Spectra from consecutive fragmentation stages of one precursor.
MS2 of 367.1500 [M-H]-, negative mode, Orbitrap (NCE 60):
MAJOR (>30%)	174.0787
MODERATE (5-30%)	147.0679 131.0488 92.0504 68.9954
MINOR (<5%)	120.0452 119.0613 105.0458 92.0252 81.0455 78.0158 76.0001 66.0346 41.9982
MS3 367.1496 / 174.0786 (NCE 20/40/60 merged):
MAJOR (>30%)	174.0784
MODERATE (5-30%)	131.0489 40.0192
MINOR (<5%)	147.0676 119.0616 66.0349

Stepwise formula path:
C16H18F3N6O-, minus C8H10F3NO gives C8H8N5-
{"formula": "C16H19F3N6O", "smiles": "C(=O)(NCC(F)(F)F)C1CCN(c2ccc(-c3ccnn3C)nn2)CC1"}
